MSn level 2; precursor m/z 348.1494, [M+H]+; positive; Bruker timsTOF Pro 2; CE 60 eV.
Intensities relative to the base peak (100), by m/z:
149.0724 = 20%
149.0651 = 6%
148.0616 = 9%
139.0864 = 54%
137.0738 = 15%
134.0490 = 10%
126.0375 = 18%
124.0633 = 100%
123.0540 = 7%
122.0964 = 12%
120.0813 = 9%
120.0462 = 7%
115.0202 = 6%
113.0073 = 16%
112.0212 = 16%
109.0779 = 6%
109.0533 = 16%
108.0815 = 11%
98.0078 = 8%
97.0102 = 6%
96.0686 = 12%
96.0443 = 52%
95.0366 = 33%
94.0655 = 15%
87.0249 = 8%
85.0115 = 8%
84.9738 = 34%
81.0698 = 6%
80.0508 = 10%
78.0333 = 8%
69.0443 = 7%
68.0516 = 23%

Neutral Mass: 347.1416
Formula: C16H21N5O2S
Rdbe: 9
Smiles: c1ccnc(N(C)C)c1OC1CCN(C(=O)c2snnc2CC)C1
